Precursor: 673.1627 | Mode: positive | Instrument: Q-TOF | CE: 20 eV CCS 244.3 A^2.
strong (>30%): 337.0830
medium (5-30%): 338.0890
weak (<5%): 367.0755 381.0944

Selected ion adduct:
[2M+H]+
Predicted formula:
C16H17FN2OS2
